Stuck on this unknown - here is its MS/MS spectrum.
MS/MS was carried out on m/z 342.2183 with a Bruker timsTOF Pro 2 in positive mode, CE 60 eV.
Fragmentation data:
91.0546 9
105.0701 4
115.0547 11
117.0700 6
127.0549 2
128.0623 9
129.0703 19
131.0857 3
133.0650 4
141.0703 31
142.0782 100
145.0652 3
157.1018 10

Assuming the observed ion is [M+H]+, M is 342.2183 - 1.0073 = 341.2110 Da.
Against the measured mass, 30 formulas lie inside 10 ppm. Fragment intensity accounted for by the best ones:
C13H27N9S 0.0 ppm, 81%
C20H27N3O2 +2.0 ppm, 100%
C13H24FN9O +6.6 ppm, 84%
C25H27N -9.7 ppm, 97%
C16H23N9 +9.9 ppm, 97%
C25H27N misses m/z 145.0652; C20H27N3O2 gets it as C10H9O+.
Formula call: C20H27N3O2 | +2.0 ppm | RDBE 9
Assigned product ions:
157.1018 C12H13+, loss of C8H15N3O2
142.0782 C11H10+, loss of C9H18N3O2
141.0703 C11H9+, loss of C9H19N3O2
129.0703 C10H9+, loss of C10H19N3O2
128.0623 C10H8+, loss of C10H20N3O2
117.0700 C9H9+, loss of C11H19N3O2
115.0547 C9H7+, loss of C11H21N3O2
Pretty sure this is CCC(C)(C)c1ccccc1C(=O)NC1CCOC1c1cnn(C)c1 - formula checks out as C20H27N3O2.
